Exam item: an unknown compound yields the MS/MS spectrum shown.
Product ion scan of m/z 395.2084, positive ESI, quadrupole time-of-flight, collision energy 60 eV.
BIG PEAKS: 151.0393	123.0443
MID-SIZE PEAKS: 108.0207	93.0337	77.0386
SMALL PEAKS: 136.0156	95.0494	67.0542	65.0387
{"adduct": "[M+H]+", "formula": "C22H26N4O3", "smiles": "c1(OC)cc(C(=O)N2CCC(c3nnc4ccccn34)CC2)ccc1OC(C)C", "name": "1-[3-methoxy-4-(propan-2-yloxy)benzoyl]-4-{[1,2,4]triazolo[4,3-a]pyridin-3-yl}piperidine"}
